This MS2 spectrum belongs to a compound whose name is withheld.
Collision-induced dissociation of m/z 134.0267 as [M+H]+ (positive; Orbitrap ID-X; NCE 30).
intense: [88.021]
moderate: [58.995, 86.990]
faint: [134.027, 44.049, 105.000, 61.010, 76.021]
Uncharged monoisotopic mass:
133.0197
Which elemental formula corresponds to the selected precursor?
C4H8NO2S+
Which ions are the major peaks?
88.021 C3H6NS+, 86.990 C3H3OS+, 58.995 C2H3S+
What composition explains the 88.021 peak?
C3H6NS+
What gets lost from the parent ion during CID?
CH2O2 (formic acid (or H2O + CO)) to 88.021, C2H5NO2 (glycine) to 58.995
Deduce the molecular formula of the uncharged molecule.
C4H7NO2S
Hydrogen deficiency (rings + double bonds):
2
Class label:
Carboxylic acids and derivatives
Functional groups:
carboxylic acid, secondary amine, thioether
Candidate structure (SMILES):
O=C(O)C1CSCN1
Substance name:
Timonacic
